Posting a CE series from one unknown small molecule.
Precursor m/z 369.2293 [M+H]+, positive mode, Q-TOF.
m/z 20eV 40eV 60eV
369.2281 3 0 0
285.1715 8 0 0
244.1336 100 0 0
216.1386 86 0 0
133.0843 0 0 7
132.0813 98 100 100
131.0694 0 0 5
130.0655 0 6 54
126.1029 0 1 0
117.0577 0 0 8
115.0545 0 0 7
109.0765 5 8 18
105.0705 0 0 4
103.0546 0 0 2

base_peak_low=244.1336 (C15H18NO2+); base_peak_high=132.0813 (C9H10N+)
1. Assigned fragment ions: 244.1336 C15H18NO2+, 216.1386 C14H18NO+, 132.0813 C9H10N+, 130.0655 C9H8N+, 109.0765 C6H9N2+
2. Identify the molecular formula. C21H28N4O2
3. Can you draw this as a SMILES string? Cc1cc(CNC(=O)C2Cc3ccccc3CN2C(=O)CC(C)C)n(C)n1
